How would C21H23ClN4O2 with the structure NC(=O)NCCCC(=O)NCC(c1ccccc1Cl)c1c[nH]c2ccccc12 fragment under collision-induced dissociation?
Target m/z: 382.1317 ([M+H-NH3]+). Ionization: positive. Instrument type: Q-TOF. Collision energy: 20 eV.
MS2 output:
86.0602 [3.9] 112.0398 [6.4] 154.0423 [24.6] 180.0217 [4.1] 222.0690 [4.3] 254.0738 [100.0] 265.0745 [33.7] 382.1308 [4.4]
CCS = 191.3
